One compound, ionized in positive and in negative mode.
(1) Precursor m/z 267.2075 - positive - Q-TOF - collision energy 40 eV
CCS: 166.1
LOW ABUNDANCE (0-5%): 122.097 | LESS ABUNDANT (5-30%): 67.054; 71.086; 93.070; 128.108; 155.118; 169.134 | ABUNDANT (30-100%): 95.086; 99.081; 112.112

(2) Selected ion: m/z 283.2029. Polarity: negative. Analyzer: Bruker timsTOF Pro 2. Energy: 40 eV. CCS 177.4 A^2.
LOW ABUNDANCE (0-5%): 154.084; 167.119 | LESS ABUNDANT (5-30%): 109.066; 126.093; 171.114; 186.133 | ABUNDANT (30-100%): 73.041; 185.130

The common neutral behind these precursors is 284.2108 from 267.2075 as [M+H-H2O]+, 284.2102 from 283.2029 as [M-H]-.
- What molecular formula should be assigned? C15H28N2O3
- Annotate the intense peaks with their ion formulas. from the [M+H-H2O]+ precursor, 169.134 C9H17N2O+; 155.118 C8H15N2O+; 112.112 C7H14N+; 99.081 C6H11O+; 95.086 C7H11+
- Which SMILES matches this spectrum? N(C(=O)CNC(=O)CC(C)(C)C)C1CCCCC1CO
